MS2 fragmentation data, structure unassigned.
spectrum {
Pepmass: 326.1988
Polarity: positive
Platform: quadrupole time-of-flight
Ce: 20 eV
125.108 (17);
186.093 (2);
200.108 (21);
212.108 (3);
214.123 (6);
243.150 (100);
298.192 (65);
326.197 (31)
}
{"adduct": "[M+H]+", "fragments": "243.150 C15H19N2O+, 214.123 C14H16NO+, 200.108 C13H14NO+", "formula": "C18H23N5O", "groups": "methoxy; tertiary amine; benzene ring; indole; piperidine", "smiles": "COc1ccc2[nH]cc(C3CCN(Cc4cnnn4C)CC3)c2c1"}
